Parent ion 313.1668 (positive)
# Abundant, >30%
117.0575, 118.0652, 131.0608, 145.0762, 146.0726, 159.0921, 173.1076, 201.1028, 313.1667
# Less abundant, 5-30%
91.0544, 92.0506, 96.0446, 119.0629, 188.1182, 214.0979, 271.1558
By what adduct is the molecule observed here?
[M+H]+
Exact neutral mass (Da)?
312.1586
Predicted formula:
C17H20N4O2
Can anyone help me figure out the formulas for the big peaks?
201.1028 C12H13N2O+, 159.0921 C10H11N2+, 118.0652 C8H8N+
Groups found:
lactam; secondary amine; pyridine
Structure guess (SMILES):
Cc1cc(CNC2CC(=O)N(C3CC3)C2c2cccnc2)no1
Any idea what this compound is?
(4R,5S)-1-cyclopropyl-4-{[(5-methyl-1,2-oxazol-3-yl)methyl]amino}-5-(pyridin-3-yl)pyrrolidin-2-one
Instrument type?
Bruker timsTOF Pro 2
CE:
20/40/60 eV combined
Collision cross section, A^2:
175.5
